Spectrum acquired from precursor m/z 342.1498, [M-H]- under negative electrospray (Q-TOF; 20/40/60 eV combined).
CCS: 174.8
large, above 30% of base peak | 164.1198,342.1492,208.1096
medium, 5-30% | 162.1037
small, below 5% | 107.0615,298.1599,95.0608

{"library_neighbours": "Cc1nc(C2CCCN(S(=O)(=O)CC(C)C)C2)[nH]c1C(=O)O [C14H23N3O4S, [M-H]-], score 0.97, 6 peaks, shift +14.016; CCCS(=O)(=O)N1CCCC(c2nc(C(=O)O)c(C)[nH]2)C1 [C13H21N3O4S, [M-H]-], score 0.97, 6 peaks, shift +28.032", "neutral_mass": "343.1566", "candidate_formulas": "C15H25N3O4S (+1.5 ppm), C18H22ClN5 (+2.0 ppm), C18H24F3NS (-3.1 ppm), C14H28F2NO2PS (+7.1 ppm), C10H23F2N7O2S (-9.1 ppm); 50 CHNOPSFCl formulas within 10 ppm", "formula": "C15H25N3O4S", "rdbe": "5", "smiles": "Cc1nc(C2CCCN(S(=O)(=O)CCC(C)C)C2)[nH]c1C(=O)O"}
